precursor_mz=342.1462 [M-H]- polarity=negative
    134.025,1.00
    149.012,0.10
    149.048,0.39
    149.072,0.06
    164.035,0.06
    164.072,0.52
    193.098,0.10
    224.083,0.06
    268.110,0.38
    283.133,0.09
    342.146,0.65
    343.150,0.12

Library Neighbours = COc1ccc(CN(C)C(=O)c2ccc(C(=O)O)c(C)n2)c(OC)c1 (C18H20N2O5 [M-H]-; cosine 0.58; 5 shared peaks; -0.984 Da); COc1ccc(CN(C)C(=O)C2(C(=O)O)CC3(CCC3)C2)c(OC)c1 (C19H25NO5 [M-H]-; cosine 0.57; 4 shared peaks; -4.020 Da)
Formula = C18H21N3O4
Fragments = 268.110 C15H14N3O2-, 193.098 C10H13N2O2-, 164.072 C9H10NO2-, 149.048 C8H7NO2-, 134.025 C7H4NO2-
Smiles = C1(C)Cc2c(C(=O)N3CCOc4cc(OC)ccc43)n[nH]c2C(C)O1
Instrument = Bruker timsTOF Pro 2
Collision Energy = stepped 20/40/60 eV
Ccs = 188.8
